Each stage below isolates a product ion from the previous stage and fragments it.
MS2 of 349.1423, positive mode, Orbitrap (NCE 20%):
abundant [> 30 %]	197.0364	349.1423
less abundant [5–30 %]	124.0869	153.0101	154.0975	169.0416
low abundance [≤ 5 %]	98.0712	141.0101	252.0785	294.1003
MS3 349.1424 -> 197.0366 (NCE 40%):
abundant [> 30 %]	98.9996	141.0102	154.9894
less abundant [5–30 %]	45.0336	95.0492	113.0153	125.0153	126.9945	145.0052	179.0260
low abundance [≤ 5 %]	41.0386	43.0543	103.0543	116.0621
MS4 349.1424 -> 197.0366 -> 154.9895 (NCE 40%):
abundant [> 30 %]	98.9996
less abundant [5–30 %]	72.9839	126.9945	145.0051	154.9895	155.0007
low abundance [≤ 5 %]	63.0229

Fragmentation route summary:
C17H22ClN4O2+ -(C7H12N4)-> C10H10ClO2+ -(C3H6)-> C7H4ClO2+
Adduct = [M+H]+
Formula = C17H21ClN4O2
Smiles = CCCOc1ccc(Cl)cc1C(=O)N1CC(n2nc(C)nc2C)C1
